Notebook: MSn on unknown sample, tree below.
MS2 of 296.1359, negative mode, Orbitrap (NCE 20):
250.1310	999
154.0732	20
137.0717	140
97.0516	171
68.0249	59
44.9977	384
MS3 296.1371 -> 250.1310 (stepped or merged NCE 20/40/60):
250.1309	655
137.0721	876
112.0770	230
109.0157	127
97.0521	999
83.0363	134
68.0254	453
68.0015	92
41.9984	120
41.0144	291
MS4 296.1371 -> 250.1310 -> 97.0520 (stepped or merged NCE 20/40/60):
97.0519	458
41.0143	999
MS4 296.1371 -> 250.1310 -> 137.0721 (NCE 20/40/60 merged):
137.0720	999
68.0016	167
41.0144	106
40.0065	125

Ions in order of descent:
C12H18N5O4- -(CH2O2)-> C11H16N5O2- -(C8H11NO2)-> C3H5N4-
adduct: [M+HCOO]-
formula: C11H17N5O2
smiles: CNC(=O)Cn1cnc(NC(=O)CCC2CC2)n1
